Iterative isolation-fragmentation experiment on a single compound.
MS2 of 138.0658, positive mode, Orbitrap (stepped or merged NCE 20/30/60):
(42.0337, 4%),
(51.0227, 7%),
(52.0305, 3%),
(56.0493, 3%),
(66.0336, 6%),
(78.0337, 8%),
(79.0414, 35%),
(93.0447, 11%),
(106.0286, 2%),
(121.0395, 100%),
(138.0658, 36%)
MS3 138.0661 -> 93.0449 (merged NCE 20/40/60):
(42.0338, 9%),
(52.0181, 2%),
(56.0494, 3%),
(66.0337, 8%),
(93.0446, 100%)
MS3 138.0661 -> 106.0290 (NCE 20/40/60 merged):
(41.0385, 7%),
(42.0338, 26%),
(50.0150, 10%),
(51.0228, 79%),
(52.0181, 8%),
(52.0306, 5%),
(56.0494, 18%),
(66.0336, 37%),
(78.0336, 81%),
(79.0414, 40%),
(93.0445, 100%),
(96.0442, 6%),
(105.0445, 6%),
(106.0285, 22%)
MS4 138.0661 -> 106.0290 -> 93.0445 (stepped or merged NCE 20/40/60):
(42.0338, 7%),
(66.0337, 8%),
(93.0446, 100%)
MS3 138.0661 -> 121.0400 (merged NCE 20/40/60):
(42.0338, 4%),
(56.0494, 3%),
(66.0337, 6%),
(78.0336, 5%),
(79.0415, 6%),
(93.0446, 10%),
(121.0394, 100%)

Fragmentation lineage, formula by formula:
C6H8N3O+ -(CH3NO)-> C5H5N2+
C6H8N3O+ -(H4N2)-> C6H4NO+
C6H8N3O+ -(H3N)-> C6H5N2O+
Q: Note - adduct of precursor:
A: [M+H]+
Q: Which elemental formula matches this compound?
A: C6H7N3O
Q: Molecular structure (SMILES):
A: NNC(=O)c1ccncc1
Q: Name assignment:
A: isoniazid
